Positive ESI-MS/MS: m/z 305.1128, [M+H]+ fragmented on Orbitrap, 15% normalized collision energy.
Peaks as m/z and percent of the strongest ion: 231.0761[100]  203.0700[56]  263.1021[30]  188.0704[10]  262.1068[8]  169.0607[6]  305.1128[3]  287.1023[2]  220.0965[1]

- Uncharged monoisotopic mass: 304.1059
- What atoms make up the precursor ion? C15H17N2O5+
- Which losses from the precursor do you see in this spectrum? C2H2O (ketene) to 263.1021
- Proposed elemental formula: C15H16N2O5
- What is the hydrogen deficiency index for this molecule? 9
- Substructure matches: ester; amide; imide; methoxy; urea; benzene ring
- Structure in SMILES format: COC(=O)C1C2c3ccccc3OC1(C)NC(=O)N2C(C)=O
- Exam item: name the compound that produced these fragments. (Chimeric precursor selection)
